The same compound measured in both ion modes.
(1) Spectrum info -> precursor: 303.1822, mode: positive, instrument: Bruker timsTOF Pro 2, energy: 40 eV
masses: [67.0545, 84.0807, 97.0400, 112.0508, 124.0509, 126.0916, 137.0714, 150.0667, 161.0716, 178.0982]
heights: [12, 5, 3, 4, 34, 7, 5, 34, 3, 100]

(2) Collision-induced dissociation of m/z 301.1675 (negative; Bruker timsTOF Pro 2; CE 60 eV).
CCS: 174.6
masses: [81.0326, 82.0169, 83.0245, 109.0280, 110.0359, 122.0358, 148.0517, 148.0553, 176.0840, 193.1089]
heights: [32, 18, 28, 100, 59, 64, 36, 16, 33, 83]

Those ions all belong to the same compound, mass 302.1749 from 303.1822 as [M+H]+; 302.1748 from 301.1675 as [M-H]-.
{"formula": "C16H22N4O2", "fragments": "from the [M+H]+ precursor, 178.0982 C9H12N3O+; 150.0667 C7H8N3O+; 126.0916 C7H12NO+; 124.0509 C5H6N3O+; 67.0545 C5H7+", "smiles": "O=C(CC1C=CCC1)NC1CCCN(c2ncc[nH]c2=O)C1", "name": "2-(cyclopent-2-en-1-yl)-N-[1-(3-oxo-3,4-dihydropyrazin-2-yl)piperidin-3-yl]acetamide"}
